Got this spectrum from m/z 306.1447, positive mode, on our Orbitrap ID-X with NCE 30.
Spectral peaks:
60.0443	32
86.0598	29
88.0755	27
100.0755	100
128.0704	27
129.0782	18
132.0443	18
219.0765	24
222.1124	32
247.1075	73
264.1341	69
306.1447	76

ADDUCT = [M+H]+
NEUTRAL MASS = 305.1376
PRECURSOR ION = C15H20N3O4+
FRAGMENTS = 264.1341 C13H18N3O3+; 247.1075 C13H15N2O3+; 222.1124 C12H16NO3+; 128.0704 C6H10NO2+; 100.0755 C5H10NO+; 88.0755 C4H10NO+; 86.0598 C4H8NO+; 60.0443 C2H6NO+
NEUTRAL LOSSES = C2H2O (ketene) to 264.1341
DIAGNOSTIC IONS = 100.0755 = methylene-morpholinium
FORMULA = C15H19N3O4
RDBE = 8
GROUPS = amide; benzene ring; morpholine
SMILES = CC(=O)NN=Cc1ccc(OCC(=O)N2CCOCC2)cc1
NAME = N'-{4-[2-(4-morpholinyl)-2-oxoethoxy]benzylidene}acetohydrazide
